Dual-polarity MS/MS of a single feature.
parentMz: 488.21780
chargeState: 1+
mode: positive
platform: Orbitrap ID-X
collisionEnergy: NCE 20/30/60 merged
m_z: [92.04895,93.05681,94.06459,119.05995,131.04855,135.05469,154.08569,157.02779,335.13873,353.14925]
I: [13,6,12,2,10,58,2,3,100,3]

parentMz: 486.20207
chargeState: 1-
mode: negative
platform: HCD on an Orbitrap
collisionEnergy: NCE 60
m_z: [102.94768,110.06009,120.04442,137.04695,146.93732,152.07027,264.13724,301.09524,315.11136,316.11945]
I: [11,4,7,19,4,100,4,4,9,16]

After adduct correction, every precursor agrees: 487.2105 from 488.21780 as [M+H]+; 487.2093 from 486.20207 as [M-H]-.
- Molecular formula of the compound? C28H29N3O5
- Which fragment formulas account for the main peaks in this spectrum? from the [M-H]- precursor, 152.07027 C8H10NO2-, 120.04442 C7H6NO-, 110.06009 C6H8NO-
- SMILES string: OC(=C1C(=O)C(=O)N(Cc2cccnc2)C1c1ccc(C(C)C)cc1)c1c(C)[nH]c(C(=O)OC)c1C
